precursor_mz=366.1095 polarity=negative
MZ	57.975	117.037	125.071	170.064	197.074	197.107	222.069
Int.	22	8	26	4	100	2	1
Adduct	[M-H]-
Neutral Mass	367.1166
Formula	C17H19F2N3O2S
Smiles	CC(C)(C)C(=O)Nc1nc(CC(=O)NCc2c(F)cccc2F)cs1
Instrument	Orbitrap ID-X
Collision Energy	NCE 45%
